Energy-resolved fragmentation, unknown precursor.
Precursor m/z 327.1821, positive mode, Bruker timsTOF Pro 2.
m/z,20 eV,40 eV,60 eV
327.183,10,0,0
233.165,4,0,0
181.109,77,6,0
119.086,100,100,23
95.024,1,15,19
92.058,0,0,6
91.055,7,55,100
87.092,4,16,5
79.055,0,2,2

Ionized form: [M+H]+
Composition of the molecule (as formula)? C18H22N4O2
Enter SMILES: CC(C)(C(=O)N1CCN(C(=O)c2cn[nH]c2)CC1)c1ccccc1
